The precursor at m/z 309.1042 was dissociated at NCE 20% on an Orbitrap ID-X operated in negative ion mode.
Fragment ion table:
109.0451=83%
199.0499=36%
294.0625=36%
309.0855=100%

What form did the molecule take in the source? [M-H]-
Candidate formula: C18H15FN2O2
Structural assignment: O=C(Cc1ccc(F)cc1)NCc1ccc(-c2ccoc2)nc1
